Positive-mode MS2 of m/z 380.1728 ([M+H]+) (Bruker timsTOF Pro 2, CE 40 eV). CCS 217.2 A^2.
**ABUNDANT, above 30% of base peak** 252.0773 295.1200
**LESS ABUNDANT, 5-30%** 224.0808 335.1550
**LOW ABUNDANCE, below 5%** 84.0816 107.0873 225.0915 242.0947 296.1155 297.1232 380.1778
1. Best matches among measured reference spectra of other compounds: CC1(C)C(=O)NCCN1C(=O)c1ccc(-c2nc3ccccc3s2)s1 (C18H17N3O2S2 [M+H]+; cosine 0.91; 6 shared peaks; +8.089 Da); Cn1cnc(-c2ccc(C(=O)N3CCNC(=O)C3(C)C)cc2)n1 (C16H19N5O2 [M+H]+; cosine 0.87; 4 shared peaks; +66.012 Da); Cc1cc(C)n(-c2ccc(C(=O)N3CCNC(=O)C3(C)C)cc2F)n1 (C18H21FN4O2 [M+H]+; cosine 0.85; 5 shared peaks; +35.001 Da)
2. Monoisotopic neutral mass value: 379.1644
3. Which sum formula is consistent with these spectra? C20H21N5O3
4. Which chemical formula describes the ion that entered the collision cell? C20H22N5O3+
5. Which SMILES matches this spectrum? CCC1C(=O)NCCN1C(=O)c1cccc(-c2cnc3[nH]c(=O)n(C)c3c2)c1
